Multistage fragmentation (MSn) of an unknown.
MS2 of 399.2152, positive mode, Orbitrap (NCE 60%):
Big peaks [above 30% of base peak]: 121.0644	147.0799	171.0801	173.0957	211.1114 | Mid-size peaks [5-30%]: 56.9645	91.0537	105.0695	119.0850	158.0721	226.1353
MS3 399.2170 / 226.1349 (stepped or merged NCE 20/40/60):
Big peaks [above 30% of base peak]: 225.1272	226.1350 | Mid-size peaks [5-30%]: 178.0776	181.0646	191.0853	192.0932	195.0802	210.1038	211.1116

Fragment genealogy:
C24H31O5+, minus C8H13O4 gives C16H18O+
adduct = [M+H-H2O]+
formula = C24H32O6
name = Desonide
smiles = C1=CC2(C)C(=CC1=O)CCC1C2C(O)CC2(C)C1CC1OC(C)(C)OC12C(=O)CO
